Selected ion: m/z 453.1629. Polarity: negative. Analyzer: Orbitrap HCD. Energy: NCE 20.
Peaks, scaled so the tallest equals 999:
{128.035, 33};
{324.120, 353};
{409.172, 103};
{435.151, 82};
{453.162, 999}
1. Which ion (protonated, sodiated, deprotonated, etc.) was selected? [M-H]-
2. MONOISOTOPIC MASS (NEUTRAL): 454.1713
3. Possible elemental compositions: C13H24F6N8OS (+0.8 ppm), C26H28FO4P (-1.6 ppm), C14H27ClN8O7 (+2.3 ppm), C20H22N8O5 (-2.5 ppm); 128 CHNOPSFCl formulas within 5 ppm
4. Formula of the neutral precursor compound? C20H22N8O5
5. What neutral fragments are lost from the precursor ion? H2O (water) to 435.151, CO2 (carbon dioxide) to 409.172
6. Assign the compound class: Amino acids, peptides, and analogues
7. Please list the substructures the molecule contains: carboxylic acid, amide, aniline nitrogen, benzene ring, pyrimidine
8. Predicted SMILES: CN(Cc1cnc2nc(N)nc(N)c2n1)c1ccc(C(=O)NC(CCC(=O)O)C(=O)O)cc1
9. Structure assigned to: methotrexate
